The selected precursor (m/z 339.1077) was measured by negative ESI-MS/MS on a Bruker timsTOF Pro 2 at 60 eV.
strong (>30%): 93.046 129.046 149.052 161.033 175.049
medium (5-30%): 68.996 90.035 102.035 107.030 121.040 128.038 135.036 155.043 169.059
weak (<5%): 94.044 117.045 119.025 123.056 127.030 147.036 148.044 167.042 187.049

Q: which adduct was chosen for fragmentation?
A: [M-H]-
Q: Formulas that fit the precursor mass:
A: C15H15F3N4O2 (+0.8 ppm), C13H20N6OS2 (+2.9 ppm), C12H19F3N4O2S (-9.1 ppm), C11H20N2O10 (+9.4 ppm), C13H17FN6O2S (+9.4 ppm); 77 CHNOPSFCl formulas within 10 ppm
Q: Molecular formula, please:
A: C15H15F3N4O2
Q: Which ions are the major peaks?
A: 175.049 C7H6F3N2-; 161.033 C6H4F3N2-; 155.043 C7H5F2N2-; 149.052 C8H6FN2-; 129.046 C8H5N2-; 121.040 C6H5N2O-; 93.046 C5H5N2-; 68.996 CF3-
Q: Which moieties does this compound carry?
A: amide, alcohol, pyridine, pyrazole, trifluoromethyl
Q: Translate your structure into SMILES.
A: c1(NC(=O)Cn2nc(C(F)(F)F)c3c2CCC3)cnccc1CO
